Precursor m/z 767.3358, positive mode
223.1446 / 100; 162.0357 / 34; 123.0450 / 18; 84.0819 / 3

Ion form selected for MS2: [2M+H]+. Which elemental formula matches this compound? C21H22FN3O3. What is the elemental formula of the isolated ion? C42H45F2N6O6+. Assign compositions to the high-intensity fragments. 223.1446 C12H19N2O2+, 84.0819 C5H10N+. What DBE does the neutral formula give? 12. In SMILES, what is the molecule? Cc1cc(C(=O)NC2CCN(C(=O)c3c[nH]c4cc(F)ccc34)CC2)c(C)o1. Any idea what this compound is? N-[1-(6-fluoro-1H-indole-3-carbonyl)piperidin-4-yl]-2,5-dimethylfuran-3-carboxamide. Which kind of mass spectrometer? Bruker timsTOF Pro 2. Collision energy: 60 eV. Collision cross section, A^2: 281.7.
